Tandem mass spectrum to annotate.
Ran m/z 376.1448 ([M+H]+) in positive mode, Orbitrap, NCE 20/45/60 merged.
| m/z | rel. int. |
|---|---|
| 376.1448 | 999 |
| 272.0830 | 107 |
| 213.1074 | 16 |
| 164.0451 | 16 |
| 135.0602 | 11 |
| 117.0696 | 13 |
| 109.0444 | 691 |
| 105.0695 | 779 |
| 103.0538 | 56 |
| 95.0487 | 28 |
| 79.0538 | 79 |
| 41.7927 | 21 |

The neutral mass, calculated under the [M+H]+ assumption, is 376.1448 - 1.0073 = 375.1375 Da.
Taking C22H18FN3O2 from the 50 candidates at 5 ppm (-2.1 ppm error, RDBE 15).
Going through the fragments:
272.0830 C14H11FN3O2+, loss of C8H8
109.0444 C7H6F+, loss of C15H13N3O2; fluorobenzyl
105.0695 C8H9+, loss of C14H10FN3O2
103.0538 C8H7+, loss of C14H12FN3O2
79.0538 C6H7+, loss of C16H12FN3O2
Candidate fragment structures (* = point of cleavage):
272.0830 *n1c(=O)c2ncccc2n(Cc2ccccc2F)c1=O
109.0444 *Cc1ccccc1F
105.0695 *CCc1ccccc1
103.0538 *CCc1ccccc1
Result: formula C22H18FN3O2, SMILES O=c1c2ncccc2n(Cc2ccccc2F)c(=O)n1CCc1ccccc1
